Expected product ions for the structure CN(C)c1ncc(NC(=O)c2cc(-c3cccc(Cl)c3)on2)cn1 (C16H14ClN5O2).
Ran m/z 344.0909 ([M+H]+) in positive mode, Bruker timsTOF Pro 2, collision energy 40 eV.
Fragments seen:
m/z 165.078 ... 100% / 150.054 ... 13% / 163.062 ... 7% = C7H7N4O+ / 122.036 ... 7% = C5H4N3O+ / 138.091 ... 5% / 137.083 ... 4% = C6H9N4+ / 138.995 ... 3%
